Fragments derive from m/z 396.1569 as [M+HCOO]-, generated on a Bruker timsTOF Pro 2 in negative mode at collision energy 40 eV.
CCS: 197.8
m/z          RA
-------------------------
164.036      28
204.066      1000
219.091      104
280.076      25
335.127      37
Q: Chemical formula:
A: C20H21N3O3
Q: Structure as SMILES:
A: COc1ccc(NC(=O)C2CCC2)cc1OCc1cn2ccccc2n1
